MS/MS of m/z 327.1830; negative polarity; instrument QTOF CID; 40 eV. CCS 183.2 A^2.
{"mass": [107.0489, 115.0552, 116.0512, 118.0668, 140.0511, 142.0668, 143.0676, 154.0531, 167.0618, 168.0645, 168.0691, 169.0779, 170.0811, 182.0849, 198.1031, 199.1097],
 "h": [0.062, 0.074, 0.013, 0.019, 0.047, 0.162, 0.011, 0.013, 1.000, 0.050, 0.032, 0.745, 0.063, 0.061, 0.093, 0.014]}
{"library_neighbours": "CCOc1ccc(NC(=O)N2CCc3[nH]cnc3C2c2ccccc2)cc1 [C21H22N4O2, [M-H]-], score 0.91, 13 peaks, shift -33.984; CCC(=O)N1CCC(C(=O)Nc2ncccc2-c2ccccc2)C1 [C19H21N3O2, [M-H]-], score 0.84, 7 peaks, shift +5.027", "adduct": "[M-H]-", "neutral_mass": "328.1899", "formula": "C18H24N4O2", "smiles": "C1(c2ccccc2)c2nc[nH]c2CCN1C(=O)NC(CC)COC"}
